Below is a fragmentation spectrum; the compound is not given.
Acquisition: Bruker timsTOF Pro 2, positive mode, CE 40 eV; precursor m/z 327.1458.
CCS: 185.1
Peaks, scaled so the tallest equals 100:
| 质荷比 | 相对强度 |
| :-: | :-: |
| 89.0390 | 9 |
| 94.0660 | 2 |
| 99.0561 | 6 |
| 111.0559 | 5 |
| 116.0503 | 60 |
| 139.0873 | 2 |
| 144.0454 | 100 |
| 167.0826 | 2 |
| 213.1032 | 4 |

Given [M+H]+, one obtains M = 327.1458 - 1.0073 = 326.1385 Da.
Elemental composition C17H18N4O3 (+1.9 ppm, RDBE 11), picked from 45 formulas within 10 ppm.
The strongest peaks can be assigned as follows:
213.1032 C13H13N2O+, loss of C4H6N2O2
144.0454 C9H6NO+, loss of C8H13N3O2
116.0503 C8H6N+, loss of C9H13N3O3
111.0559 C5H7N2O+, loss of C12H12N2O2
99.0561 C4H7N2O+, loss of C13H12N2O2
89.0390 C7H5+, loss of C10H14N4O3
Substructures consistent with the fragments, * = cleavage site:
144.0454 *C(=O)c1ccc(C#N)cc1C
116.0503 *c1ccc(C#N)cc1C
111.0559 *C(*)Oc1cnn(C)c1
99.0561 *Oc1cnn(C)c1
Record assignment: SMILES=Cc1cc(C#N)ccc1C(=O)NC1COCC1Oc1cnn(C)c1; formula=C17H18N4O3
